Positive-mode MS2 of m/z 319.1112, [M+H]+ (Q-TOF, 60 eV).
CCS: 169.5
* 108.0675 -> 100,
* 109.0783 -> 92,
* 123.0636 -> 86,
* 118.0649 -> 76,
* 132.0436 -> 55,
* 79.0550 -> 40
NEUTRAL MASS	318.1038
FORMULA	C16H18N2O3S
SMILES	CC(=O)Nc1cccc(NC(=O)C(C)Sc2ccoc2C)c1
